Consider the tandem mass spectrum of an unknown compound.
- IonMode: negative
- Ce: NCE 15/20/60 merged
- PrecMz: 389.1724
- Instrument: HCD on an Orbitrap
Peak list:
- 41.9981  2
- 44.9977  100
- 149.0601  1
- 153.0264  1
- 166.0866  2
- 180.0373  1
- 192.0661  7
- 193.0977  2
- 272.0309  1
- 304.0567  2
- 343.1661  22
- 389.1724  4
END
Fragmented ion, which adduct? [M+HCOO]-
Suggest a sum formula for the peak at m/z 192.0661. C10H10NO3-
Predicted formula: C19H24N2O4
Rings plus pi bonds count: 9
Q: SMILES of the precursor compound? COc1cccc(C(O)CNC(=O)NC(C)c2cccc(OC)c2)c1
